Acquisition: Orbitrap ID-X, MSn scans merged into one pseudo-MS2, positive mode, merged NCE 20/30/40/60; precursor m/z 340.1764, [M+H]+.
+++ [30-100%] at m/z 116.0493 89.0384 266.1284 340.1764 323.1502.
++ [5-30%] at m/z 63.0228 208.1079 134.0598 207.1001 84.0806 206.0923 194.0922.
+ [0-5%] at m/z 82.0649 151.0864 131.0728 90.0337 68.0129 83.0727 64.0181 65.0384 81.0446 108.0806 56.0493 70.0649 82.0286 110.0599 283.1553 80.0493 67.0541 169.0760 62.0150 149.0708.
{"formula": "C18H21N5O2", "smiles": "Cn1c(=O)cc(N2CCCC(N)C2)n(Cc2ccccc2C#N)c1=O", "name": "Alogliptin"}
